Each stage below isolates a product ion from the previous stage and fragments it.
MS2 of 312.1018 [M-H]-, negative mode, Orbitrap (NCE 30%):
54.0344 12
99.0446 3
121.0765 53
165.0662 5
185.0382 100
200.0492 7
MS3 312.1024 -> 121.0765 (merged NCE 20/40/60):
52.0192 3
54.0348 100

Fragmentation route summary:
C13H18N3O4S- -(C6H9NO4S)-> C7H9N2-
Which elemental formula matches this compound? C13H19N3O4S. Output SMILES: Cn1nc(C2CC2)cc1S(=O)(=O)N1CCCC1(C)C(=O)O.
